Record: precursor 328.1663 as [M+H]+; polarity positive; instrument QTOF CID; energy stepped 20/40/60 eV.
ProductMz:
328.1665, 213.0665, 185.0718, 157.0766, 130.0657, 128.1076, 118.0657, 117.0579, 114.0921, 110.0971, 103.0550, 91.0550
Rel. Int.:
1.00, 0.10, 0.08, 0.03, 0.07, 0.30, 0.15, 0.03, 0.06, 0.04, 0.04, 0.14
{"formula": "C18H21N3O3", "fragments": "213.0665 C12H9N2O2+; 185.0718 C11H9N2O+; 157.0766 C10H9N2+; 128.1076 C7H14NO+; 114.0921 C6H12NO+; 110.0971 C7H12N+", "groups": "amide; benzene ring; morpholine; pyrimidine", "smiles": "CC1CN(C(=O)Cn2cncc(-c3ccccc3)c2=O)CC(C)O1"}
